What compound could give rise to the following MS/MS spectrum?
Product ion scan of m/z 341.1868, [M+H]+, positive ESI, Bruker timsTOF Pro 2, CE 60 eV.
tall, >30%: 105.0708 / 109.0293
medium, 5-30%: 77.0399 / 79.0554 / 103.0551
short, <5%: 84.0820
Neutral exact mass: 340.1787
Determine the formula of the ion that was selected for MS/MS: C20H25N2O3+
Fragment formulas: 109.0293 C6H5O2+; 105.0708 C8H9+; 103.0551 C8H7+
Propose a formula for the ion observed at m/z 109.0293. C6H5O2+
Which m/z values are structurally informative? 84.0820 = tetrahydropyridinium (piperidine type); 77.0399 = phenyl
Elemental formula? C20H24N2O3
Structural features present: amide; benzene ring; piperidine; furan
Identify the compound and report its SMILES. Cc1occc1C(=O)NC1CCN(C(=O)C(C)c2ccccc2)CC1
